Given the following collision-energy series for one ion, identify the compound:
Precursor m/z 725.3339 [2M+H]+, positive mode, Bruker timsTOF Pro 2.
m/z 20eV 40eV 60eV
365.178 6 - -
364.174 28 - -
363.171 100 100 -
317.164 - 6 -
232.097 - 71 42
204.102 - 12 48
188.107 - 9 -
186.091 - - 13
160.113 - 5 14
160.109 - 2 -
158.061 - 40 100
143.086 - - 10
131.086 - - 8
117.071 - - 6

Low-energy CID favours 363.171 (C22H23N2O3+), whereas high-energy CID favours 158.061 (C10H8NO+).
formula: C22H22N2O3
smiles: Cn1c(C(=O)N2CCC(C(=O)O)(c3ccccc3)CC2)cc2ccccc21
